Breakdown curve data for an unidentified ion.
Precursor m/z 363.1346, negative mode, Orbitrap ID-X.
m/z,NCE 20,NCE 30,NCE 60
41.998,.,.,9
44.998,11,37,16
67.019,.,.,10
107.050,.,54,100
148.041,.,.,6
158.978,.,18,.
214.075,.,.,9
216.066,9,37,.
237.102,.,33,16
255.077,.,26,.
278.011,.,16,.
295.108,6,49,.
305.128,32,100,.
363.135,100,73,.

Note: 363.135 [C21H19N2O4-] is the top peak at low CE, replaced by 107.050 [C7H7O-] once the energy is high.
{"adduct": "[M-H]-", "fragments": "305.128 C19H17N2O2-; 295.108 C17H15N2O3-; 255.077 C14H11N2O3-; 237.102 C15H13N2O-; 107.050 C7H7O-; 67.019 C4H3O-", "formula": "C21H20N2O4", "smiles": "Cc1ccc(OCC(=O)Nc2ccc(NC(=O)c3ccco3)c(C)c2)cc1"}
